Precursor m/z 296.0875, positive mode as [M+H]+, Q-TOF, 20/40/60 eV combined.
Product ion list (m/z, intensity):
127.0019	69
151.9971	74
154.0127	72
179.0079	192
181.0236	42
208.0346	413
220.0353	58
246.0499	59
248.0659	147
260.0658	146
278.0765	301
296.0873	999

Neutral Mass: 295.0791
Formula: C13H14FN3O2S
Precursor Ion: C13H15FN3O2S+
Fragments: 278.0765 C13H13FN3OS+, 260.0658 C13H11FN3S+, 248.0659 C12H11FN3S+, 246.0499 C12H9FN3S+, 220.0353 C10H7FN3S+, 208.0346 C9H7FN3S+, 181.0236 C8H6FN2S+, 179.0079 C8H4FN2S+
Groups: alcohol, pyrrolidine, thiophene, pyrimidine, aryl fluoride
Smiles: OCC1CN(c2ncc(F)c(-c3ccsc3)n2)CC1O
